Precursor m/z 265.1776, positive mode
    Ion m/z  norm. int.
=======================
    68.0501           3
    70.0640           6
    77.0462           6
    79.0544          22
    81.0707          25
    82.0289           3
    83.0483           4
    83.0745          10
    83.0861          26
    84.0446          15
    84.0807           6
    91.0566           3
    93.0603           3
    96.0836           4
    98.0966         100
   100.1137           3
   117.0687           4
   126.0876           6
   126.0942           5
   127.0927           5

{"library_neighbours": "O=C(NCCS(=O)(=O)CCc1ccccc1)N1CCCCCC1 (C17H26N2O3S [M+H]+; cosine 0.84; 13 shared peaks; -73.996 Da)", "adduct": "[M+H]+", "formula": "C12H20N6O", "fragments": "98.0966 C6H12N+; 84.0446 C4H6NO+; 83.0861 C6H11+; 81.0707 C6H9+; 79.0544 C6H7+", "smiles": "CCC1CCCN1C(=O)NCc1nnnn1C1CC1", "name": "N-[(1-cyclopropyl-1H-1,2,3,4-tetrazol-5-yl)methyl]-2-ethylpyrrolidine-1-carboxamide", "instrument": "Bruker timsTOF Pro 2", "collision_energy": "60 eV", "ccs": "163.9"}
